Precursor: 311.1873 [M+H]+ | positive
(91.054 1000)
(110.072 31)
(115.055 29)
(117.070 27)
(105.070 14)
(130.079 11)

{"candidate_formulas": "C18H22N4O (+2.1 ppm), C14H30O5S (-4.4 ppm), C17H26O5 (+6.4 ppm), C15H28F2O2S (+7.1 ppm), C15H32ClO2P (-9.1 ppm); 24 CHNOPSFCl formulas within 10 ppm", "formula": "C18H22N4O", "fragments": "110.072 C5H8N3+; 91.054 C7H7+", "diagnostic_ions": "91.054 = benzyl/tropylium", "name": "1-benzyl-N-[(4-cyclopropyl-4H-1,2,4-triazol-3-yl)methyl]cyclobutane-1-carboxamide", "smiles": "O=C(NCc1nncn1C1CC1)C1(Cc2ccccc2)CCC1", "instrument": "Bruker timsTOF Pro 2", "collision_energy": "60 eV", "ccs": "170.8"}
